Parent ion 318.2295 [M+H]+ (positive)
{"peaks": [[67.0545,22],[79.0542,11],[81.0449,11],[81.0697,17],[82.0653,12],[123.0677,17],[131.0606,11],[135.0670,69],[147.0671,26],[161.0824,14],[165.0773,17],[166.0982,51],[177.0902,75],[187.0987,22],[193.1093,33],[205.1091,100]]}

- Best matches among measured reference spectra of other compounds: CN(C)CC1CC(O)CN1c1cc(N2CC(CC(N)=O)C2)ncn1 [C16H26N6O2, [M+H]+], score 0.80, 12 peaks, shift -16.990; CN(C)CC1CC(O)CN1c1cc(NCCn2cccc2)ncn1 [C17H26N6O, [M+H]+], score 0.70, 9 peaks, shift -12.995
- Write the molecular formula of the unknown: C17H27N5O
- Structure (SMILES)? NCC1CC(O)CN1c1cc(NCCC2=CCCCC2)ncn1
- MS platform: Bruker timsTOF Pro 2
- Collision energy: 60 eV
- Collision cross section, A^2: 185.4
